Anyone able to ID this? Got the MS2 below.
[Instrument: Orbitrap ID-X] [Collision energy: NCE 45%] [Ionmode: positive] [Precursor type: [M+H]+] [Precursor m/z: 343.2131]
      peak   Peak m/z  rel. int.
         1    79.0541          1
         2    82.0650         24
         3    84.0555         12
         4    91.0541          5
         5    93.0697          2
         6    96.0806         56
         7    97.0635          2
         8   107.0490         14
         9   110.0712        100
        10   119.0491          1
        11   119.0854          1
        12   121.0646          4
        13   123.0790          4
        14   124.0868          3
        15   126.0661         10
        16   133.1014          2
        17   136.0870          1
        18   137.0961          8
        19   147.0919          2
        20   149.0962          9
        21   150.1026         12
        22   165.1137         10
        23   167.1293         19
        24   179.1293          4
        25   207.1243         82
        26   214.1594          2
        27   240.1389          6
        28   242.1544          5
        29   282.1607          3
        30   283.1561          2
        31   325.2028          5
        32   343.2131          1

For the [M+H]+ case the neutral comes to 343.2131 - 1.0073 = 342.2058 Da.
Formula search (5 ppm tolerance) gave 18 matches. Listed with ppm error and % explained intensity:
C19H26N4O2 +0.7 ppm, 100%
C12H26N10S -1.3 ppm, 64%
C9H24F2N10O2 +1.9 ppm, 52%
C16H27FN4O3 -2.6 ppm, 98%
C14H27ClN8 +3.2 ppm, 93%
Going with C19H26N4O2 here - most fragments fit it, +0.7 ppm off, RDBE 9.
Assign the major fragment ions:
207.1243 C10H15N4O+, loss of C9H12O
167.1293 C8H15N4+, loss of C11H12O2
165.1137 C8H13N4+, loss of C11H14O2
150.1026 C8H12N3+, loss of C11H15NO2
110.0712 C5H8N3+, loss of C14H19NO2
107.0490 C7H7O+, loss of C12H20N4O
96.0806 C6H10N+, loss of C13H17N3O2
84.0555 C3H6N3+, loss of C16H21NO2
82.0650 C5H8N+, loss of C14H19N3O2
Assign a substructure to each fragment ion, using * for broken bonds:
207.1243 *CC(=O)N1CCC(c2nncn2C)CC1
167.1293 *N1CCC(c2nncn2C)CC1
165.1137 *N1CCC(c2nncn2C)CC1
150.1026 *CCC(CC*)c1nncn1C
Which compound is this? 1-[4-(4-methyl-4H-1,2,4-triazol-3-yl)piperidin-1-yl]-2-[3-(propan-2-yl)phenoxy]ethan-1-one, C19H26N4O2, SMILES CC(C)c1cccc(OCC(=O)N2CCC(c3nncn3C)CC2)c1.
